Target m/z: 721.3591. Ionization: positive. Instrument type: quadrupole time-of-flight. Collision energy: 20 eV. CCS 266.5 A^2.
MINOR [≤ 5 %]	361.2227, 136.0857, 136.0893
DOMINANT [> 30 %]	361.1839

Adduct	[2M+H]+
Formula	C19H22F2N4O
Smiles	Cn1ncc2c1CCNC2C(=O)N1CCC(c2ccc(F)cc2F)CC1
Name	4-(2,4-difluorophenyl)-1-{1-methyl-1H,4H,5H,6H,7H-pyrazolo[4,3-c]pyridine-4-carbonyl}piperidine
